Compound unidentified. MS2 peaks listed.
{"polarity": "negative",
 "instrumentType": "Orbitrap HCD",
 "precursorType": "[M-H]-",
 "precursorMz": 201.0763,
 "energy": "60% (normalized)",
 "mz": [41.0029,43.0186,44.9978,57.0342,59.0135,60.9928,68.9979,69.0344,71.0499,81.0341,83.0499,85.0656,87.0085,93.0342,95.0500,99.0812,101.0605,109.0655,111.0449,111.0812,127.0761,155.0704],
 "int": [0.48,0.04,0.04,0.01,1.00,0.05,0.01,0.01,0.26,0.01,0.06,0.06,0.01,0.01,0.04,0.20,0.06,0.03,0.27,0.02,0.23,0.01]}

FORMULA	C9H14O5
SMILES	CCC(C)(O)C1(C(=O)O)COC(=O)C1
